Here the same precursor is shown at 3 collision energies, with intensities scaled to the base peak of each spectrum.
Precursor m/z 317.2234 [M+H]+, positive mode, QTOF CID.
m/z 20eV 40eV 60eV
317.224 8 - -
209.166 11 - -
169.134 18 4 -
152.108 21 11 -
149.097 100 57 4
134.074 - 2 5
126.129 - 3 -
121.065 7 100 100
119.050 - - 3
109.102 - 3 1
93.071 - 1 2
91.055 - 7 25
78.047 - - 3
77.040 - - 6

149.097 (C10H13O+) rules the low-energy spectrum, and 121.065 (C8H9O+) rules the high-energy one.
Determine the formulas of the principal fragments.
209.166 C12H21N2O+; 169.134 C9H17N2O+; 152.108 C9H14NO+; 149.097 C10H13O+; 121.065 C8H9O+; 91.055 C7H7+
MolecularFormula:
C19H28N2O2
Compound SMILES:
CCC(NC(=O)N1CCC2(CCC2)CC1)c1ccc(OC)cc1
